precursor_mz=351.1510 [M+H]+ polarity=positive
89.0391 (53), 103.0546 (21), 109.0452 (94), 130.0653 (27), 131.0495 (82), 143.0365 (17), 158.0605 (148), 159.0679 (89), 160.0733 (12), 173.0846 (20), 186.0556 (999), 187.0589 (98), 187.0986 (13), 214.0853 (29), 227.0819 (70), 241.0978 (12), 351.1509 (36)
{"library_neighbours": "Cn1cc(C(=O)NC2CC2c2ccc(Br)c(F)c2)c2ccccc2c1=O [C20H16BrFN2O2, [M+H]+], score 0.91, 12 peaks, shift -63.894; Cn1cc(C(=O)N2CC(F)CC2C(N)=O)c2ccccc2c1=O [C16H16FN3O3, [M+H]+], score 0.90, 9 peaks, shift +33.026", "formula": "C21H19FN2O2", "rdbe": "13", "smiles": "Cn1cc(C(=O)N(Cc2cccc(F)c2)C2CC2)c2ccccc2c1=O", "instrument": "Bruker timsTOF Pro 2", "collision_energy": "40 eV", "ccs": "181.3"}
